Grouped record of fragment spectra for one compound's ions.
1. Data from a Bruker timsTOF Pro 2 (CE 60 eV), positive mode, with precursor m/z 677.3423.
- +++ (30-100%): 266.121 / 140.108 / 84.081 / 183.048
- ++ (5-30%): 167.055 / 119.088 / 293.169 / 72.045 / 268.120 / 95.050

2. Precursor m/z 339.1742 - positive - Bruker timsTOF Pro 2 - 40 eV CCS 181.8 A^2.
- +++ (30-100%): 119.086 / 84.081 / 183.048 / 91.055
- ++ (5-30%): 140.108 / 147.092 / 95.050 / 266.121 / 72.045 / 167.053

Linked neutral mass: 338.1675 from 677.3423 as [2M+H]+; 338.1669 from 339.1742 as [M+H]+
Empirical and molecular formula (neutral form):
C17H26N2O3S
Which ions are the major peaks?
from the [2M+H]+ precursor, 293.169 C16H25N2OS+; 266.121 C14H20NO2S+; 183.048 C9H11O2S+; 140.108 C8H14NO+; 84.081 C5H10N+
SMILES:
CCNC(=O)C1(NS(=O)(=O)c2ccc(C(C)C)cc2)CCCC1
